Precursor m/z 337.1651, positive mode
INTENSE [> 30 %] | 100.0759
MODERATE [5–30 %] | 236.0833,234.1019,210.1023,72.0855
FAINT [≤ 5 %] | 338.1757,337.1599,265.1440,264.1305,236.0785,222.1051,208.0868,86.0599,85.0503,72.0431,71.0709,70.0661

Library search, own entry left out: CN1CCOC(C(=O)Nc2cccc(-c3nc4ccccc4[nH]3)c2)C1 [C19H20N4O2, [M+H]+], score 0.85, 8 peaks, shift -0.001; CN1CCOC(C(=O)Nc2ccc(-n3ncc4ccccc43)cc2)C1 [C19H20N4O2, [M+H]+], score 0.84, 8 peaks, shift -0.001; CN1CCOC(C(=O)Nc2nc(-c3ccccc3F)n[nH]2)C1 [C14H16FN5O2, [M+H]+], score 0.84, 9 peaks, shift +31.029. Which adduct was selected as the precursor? [M+Na]+. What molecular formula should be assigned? C17H22N4O2. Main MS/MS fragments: 265.1440 C16H17N4+; 100.0759 C5H10NO+; 70.0661 C4H8N+. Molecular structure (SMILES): CC(C)CN1CCN(Cc2nc(-c3ccccc3)no2)CC1=O. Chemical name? 1-(2-methylpropyl)-4-[(3-phenyl-1,2,4-oxadiazol-5-yl)methyl]piperazin-2-one. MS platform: Bruker timsTOF Pro 2. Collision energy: 40 eV.
